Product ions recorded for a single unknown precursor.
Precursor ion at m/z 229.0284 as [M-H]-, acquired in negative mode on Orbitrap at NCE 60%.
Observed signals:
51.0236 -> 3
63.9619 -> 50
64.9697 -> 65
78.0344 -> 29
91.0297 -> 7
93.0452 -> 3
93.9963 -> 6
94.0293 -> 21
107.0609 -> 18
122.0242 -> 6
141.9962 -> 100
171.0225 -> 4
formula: C8H10N2O4S
smiles: S(=O)(=O)(c1cccnc1)N(C)CC(=O)O
name: 2-(N-methylpyridine-3-sulfonamido)acetic acid
